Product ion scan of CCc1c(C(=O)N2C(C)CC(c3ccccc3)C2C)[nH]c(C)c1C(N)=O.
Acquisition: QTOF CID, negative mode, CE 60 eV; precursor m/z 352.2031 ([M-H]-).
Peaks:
# Mass I annotation
106.067 0.03 C7H8N-
108.082 1.00 C7H10N-
118.053 0.19 C7H6N2-
118.066 0.06 C8H8N-
131.061 0.12 C8H7N2-
133.077 0.29 C8H9N2-
134.061 0.04 C8H8NO-
136.064 0.08 C7H8N2O-
147.057 0.02 C8H7N2O-
151.088 0.21 C8H11N2O-
176.083 0.04 C9H10N3O-
177.103 0.16 C10H13N2O-
202.098 0.08 C11H12N3O-
220.108 0.10 C11H14N3O2-
278.130 0.03 C17H16N3O-
296.138 0.03 C17H18N3O2-
